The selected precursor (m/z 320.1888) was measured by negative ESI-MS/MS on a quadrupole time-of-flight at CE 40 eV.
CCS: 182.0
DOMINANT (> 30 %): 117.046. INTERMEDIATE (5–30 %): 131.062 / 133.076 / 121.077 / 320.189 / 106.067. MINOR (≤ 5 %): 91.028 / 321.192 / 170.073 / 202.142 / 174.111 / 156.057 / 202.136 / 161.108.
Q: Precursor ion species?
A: [M-H]-
Q: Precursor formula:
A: C19H22N5-
Q: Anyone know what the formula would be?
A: C19H23N5
Q: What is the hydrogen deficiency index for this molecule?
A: 11
Q: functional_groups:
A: tertiary amine, pyridine, pyrrolidine, imidazole
Q: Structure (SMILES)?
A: c1cc(CN2CCCC2c2nc3c([nH]2)CCCC3)n2ccnc2c1
Q: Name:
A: 2-[1-({imidazo[1,2-a]pyridin-5-yl}methyl)pyrrolidin-2-yl]-4,5,6,7-tetrahydro-1H-1,3-benzodiazole
